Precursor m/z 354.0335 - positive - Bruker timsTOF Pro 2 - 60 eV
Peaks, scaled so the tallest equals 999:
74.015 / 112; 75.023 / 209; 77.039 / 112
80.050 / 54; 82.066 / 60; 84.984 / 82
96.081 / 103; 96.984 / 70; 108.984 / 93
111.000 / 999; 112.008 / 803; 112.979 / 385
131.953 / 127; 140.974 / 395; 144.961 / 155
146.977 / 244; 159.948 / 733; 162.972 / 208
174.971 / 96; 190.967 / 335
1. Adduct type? [M+H]+
2. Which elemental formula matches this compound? C13H17Cl2NO4S
3. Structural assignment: COc1cc(Cl)c(S(=O)(=O)N2CC(C)C(CO)C2)cc1Cl
